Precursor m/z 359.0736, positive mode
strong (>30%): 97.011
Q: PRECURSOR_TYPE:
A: [M+H]+
Q: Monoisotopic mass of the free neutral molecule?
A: 358.0655
Q: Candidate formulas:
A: C17H15ClN4OS (+2.3 ppm), C9H18F4N2O4S2 (+5.3 ppm), C21H17Cl2F (-7.8 ppm); 145 CHNOPSFCl formulas within 10 ppm
Q: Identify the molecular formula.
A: C17H15ClN4OS
Q: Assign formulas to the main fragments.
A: 97.011 C5H5S+
Q: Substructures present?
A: amide; benzene ring; thiophene; aryl chloride
Q: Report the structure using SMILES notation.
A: O=C(c1cn(Cc2cccs2)nn1)N1CCc2c(Cl)cccc2C1
Q: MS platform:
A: Bruker timsTOF Pro 2
Q: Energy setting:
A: 60 eV
Q: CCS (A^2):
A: 258.9
